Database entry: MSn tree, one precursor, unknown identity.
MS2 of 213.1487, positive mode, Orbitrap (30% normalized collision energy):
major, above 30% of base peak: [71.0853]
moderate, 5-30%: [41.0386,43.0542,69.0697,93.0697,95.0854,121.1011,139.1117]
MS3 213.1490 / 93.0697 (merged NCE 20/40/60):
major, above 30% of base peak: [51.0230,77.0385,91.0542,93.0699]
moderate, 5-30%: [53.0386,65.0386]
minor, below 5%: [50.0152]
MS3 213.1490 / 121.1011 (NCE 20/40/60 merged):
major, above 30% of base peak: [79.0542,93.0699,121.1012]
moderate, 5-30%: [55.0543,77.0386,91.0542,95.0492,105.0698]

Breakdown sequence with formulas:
C12H21O3+, minus C5H12O3 gives C7H9+
C12H21O3+, minus C3H8O3 gives C9H13+
ADDUCT: [M+H-H2O]+
FORMULA: C12H22O4
SMILES: CCC(O)C(C)C1CCC(C(C)C(=O)O)O1
